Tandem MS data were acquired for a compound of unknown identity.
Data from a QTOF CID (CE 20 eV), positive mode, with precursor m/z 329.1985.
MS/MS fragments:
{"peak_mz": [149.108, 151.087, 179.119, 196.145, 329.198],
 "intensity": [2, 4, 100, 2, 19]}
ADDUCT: [M+H]+
NEUTRAL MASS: 328.1899
FRAGMENTS: 179.119 C10H15N2O+; 151.087 C8H11N2O+
FORMULA: C18H24N4O2
SMILES: COCCn1ncc2c1C(NC(=O)c1[nH]ccc1C1CC1)CCC2
NAME: 3-cyclopropyl-N-[1-(2-methoxyethyl)-4,5,6,7-tetrahydro-1H-indazol-7-yl]-1H-pyrrole-2-carboxamide
